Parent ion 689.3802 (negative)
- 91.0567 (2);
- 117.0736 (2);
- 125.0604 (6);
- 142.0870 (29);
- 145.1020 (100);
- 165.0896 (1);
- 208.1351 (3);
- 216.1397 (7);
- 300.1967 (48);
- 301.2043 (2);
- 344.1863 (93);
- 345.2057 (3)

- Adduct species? [2M-H]-
- What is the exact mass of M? 345.1940
- Molecular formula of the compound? C20H27NO4
- Tentative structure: O1CCC(CCC(=O)N2CCC(Cc3ccccc3C(=O)O)CC2)C1
- MS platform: Bruker timsTOF Pro 2
- Which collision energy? 60 eV
- Collision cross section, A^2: 263.1
